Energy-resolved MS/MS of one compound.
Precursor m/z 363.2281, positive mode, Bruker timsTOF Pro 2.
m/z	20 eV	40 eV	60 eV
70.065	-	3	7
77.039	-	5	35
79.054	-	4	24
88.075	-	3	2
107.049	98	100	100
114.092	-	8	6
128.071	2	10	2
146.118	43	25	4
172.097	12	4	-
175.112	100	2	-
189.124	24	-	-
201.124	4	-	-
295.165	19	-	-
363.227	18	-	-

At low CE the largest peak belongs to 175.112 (C12H15O+); by high CE, 107.049 (C7H7O+) is largest.
1. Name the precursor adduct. [M+H]+
2. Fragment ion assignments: 295.165 C15H23N2O4+, 189.124 C8H17N2O3+, 175.112 C12H15O+, 172.097 C8H14NO3+, 146.118 C7H16NO2+, 107.049 C7H7O+, 79.054 C6H7+, 77.039 C6H5+
3. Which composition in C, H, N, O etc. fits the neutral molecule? C20H30N2O4
4. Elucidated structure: C1C(C)OC(COC)CN1C(=O)NCc1ccccc1OC1CCCC1
5. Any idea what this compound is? N-{[2-(cyclopentyloxy)phenyl]methyl}-2-(methoxymethyl)-6-methylmorpholine-4-carboxamide
